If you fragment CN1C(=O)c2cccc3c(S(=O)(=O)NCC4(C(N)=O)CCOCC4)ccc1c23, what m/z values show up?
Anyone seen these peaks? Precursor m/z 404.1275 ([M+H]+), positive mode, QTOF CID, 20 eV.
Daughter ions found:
Ion m/z;Relative;assignment
141.103;2.9;C7H13N2O+
182.061;9.7;C12H8NO+
184.077;4.0;C12H10NO+
198.055;6.5;
221.059;2.6;C7H13N2O4S+
246.022;100.0;C12H8NO3S+
387.102;18.2;C19H19N2O5S+
